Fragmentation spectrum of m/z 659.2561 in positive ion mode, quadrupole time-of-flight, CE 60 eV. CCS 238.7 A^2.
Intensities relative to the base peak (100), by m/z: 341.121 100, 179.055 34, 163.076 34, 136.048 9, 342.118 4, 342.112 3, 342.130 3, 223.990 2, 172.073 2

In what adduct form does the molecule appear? [2M+Na]+
What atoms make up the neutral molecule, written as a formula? C15H18N4O4
Resolved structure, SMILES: Cc1noc(CNC(=O)NC(C)(C)c2ccc3c(c2)OCO3)n1
